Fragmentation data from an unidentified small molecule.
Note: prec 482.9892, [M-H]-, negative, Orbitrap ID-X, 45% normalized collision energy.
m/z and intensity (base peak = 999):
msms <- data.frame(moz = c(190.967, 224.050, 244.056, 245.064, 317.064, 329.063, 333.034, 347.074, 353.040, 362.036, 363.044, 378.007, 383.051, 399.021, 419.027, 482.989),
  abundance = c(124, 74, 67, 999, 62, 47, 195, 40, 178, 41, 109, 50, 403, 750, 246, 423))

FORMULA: C19H12Cl2F2N4O3S
SMILES: Nc1ncc(C#Cc2c(F)ccc(NS(=O)(=O)c3cc(Cl)cc(CO)c3Cl)c2F)cn1
NAME: GCN2-IN-6
